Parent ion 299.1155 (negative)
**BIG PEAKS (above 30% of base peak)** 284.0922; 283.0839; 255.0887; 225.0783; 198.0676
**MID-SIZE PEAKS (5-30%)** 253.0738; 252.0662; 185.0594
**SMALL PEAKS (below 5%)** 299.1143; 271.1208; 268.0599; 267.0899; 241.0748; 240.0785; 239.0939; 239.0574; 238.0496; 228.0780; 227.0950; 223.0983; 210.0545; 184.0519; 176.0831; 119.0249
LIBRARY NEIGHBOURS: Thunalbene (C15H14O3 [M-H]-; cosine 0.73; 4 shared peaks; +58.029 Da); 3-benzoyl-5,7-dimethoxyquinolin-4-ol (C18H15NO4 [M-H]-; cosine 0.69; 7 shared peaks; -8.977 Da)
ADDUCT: [M-H]-
CANDIDATE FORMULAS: C9H22Cl2N6O (-1.5 ppm), C15H16N4O3 (+1.8 ppm), C13H18F2N4S (+2.5 ppm), C12H20ClF3N2O (+3.8 ppm); 37 CHNOPSFCl formulas within 10 ppm
FORMULA: C15H16N4O3
FRAGMENTS: 284.0922 C14H12N4O3-, 283.0839 C14H11N4O3-, 268.0599 C13H8N4O3-, 255.0887 C13H11N4O2-, 253.0738 C13H9N4O2-, 239.0574 C12H7N4O2-, 225.0783 C12H9N4O-, 119.0249 C6H3N2O-
NEUTRAL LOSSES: CH3 (a methyl radical) to 284.0922
RDBE: 10
GROUPS: methoxy, aniline nitrogen, benzene ring, pyrimidine
SMILES: COCc1nc(C)cc(Nc2ccc3c(c2)oc(=O)n3C)n1
NAME: 6-{[2-(methoxymethyl)-6-methylpyrimidin-4-yl]amino}-3-methyl-2,3-dihydro-1,3-benzoxazol-2-one
INSTRUMENT: Bruker timsTOF Pro 2
COLLISION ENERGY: 40 eV
CCS: 174.4
